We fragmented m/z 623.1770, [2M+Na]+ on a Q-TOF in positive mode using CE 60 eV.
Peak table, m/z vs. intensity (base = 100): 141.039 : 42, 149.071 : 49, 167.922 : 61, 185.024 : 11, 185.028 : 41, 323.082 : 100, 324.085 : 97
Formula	C16H16N2O2S
Groups	amide, alcohol, benzene ring, indole, thiophene
Smiles	O=C(NC(CCO)c1cccs1)c1cccc2cc[nH]c12
